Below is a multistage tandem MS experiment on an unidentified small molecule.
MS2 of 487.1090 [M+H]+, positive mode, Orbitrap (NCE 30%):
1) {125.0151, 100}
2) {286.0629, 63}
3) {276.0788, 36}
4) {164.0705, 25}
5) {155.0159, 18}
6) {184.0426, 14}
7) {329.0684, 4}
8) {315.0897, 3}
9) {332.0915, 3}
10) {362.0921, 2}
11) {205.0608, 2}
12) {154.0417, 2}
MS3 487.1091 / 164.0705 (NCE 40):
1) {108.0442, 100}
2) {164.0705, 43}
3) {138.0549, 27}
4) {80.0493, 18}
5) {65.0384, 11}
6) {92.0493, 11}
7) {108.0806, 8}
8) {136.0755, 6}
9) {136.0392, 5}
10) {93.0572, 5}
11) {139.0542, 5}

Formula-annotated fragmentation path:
C24H24ClN2O5S+, minus C15H14ClNO3S gives C9H10NO2+
Identify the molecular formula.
C24H23ClN2O5S
Give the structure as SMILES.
O1CCOc2cc(NC(=O)CN(Cc3ccc(Cl)cc3)S(=O)(=O)c3ccc(C)cc3)ccc21
Identified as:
2-{(4-chlorobenzyl)[(4-methylphenyl)sulfonyl]amino}-N-(2,3-dihydro-1,4-benzodioxin-6-yl)acetamide
